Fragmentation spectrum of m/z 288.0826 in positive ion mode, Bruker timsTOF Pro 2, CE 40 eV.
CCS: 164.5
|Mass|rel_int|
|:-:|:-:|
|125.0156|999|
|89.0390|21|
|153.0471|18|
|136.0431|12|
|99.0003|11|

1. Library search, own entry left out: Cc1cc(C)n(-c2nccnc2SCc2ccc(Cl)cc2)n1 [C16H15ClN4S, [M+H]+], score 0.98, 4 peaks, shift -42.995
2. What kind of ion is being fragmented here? [M+H]+
3. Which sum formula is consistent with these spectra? C13H18ClNO2S
4. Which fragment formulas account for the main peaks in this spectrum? 125.0156 C7H6Cl+
5. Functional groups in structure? sulfone; secondary amine; benzene ring; aryl chloride
6. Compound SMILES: CC(Cc1ccc(Cl)cc1)NC1CCS(=O)(=O)C1
